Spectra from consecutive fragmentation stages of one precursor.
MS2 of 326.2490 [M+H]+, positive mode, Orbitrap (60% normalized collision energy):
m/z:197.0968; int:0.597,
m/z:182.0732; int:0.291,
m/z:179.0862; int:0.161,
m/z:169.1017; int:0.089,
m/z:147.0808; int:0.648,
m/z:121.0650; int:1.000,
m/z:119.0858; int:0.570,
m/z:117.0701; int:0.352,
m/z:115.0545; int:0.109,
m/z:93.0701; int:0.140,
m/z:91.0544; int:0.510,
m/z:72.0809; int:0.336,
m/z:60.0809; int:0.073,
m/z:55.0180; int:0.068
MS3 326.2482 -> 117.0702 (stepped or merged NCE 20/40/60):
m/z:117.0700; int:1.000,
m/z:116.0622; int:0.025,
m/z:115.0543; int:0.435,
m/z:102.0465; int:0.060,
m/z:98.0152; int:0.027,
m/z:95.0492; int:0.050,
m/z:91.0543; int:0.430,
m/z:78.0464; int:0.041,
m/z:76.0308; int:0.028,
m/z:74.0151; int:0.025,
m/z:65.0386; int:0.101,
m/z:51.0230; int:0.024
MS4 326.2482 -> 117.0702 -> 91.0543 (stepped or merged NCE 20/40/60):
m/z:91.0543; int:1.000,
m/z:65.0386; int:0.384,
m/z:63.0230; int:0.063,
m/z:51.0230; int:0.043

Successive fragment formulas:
C22H32NO+ -(C13H23NO)-> C9H9+ -(C2H2)-> C7H7+
formula	C22H31NO
smiles	Cc1ccc(O)c(C(CCN(C(C)C)C(C)C)c2ccccc2)c1
name	tolterodine
